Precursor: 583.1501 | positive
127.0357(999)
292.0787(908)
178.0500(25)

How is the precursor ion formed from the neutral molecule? [2M+H]+
Determine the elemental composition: C15H11F2NO3
Precursor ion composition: C30H23F4N2O6+
Structure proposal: O=C1COc2cccc(OCc3ccc(F)c(F)c3)c2N1
Any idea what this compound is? 5-[(3,4-difluorophenyl)methoxy]-3,4-dihydro-2H-1,4-benzoxazin-3-one
MS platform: Bruker timsTOF Pro 2
Which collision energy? 20/40/60 eV combined
CCS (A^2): 218.5
